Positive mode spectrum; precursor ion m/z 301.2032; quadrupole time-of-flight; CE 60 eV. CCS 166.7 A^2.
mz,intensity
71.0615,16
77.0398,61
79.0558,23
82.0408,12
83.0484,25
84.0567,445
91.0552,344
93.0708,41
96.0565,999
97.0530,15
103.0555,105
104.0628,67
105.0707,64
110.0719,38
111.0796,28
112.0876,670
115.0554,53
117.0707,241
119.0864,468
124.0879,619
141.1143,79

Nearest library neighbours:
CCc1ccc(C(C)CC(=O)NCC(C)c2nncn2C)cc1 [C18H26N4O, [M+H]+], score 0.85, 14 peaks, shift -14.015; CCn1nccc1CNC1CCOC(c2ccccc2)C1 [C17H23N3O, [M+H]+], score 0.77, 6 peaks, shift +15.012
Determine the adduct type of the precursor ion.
[M+H]+
Exact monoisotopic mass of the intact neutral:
300.1950
Formulas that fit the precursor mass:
C9H26ClFN8 (+2.1 ppm), C17H24N4O (+3.0 ppm), C12H24F4N4 (+7.4 ppm), C14H28N4OS (-8.2 ppm); 11 CHNOPSFCl formulas within 10 ppm
So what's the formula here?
C17H24N4O
Sum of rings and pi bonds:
8
Substructures:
amide; benzene ring
Best-matching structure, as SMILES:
CCn1cnnc1CCNC(=O)CC(C)c1ccccc1C
